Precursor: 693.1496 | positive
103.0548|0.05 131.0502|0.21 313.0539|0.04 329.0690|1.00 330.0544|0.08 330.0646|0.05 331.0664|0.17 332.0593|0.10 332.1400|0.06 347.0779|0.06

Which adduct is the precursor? [2M+H]+. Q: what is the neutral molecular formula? C17H15ClN2O4. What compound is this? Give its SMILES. NC(=O)c1cc(NC(=O)CCc2ccc(C(=O)O)cc2)ccc1Cl. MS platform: Bruker timsTOF Pro 2. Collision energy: 60 eV. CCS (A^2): 292.2.
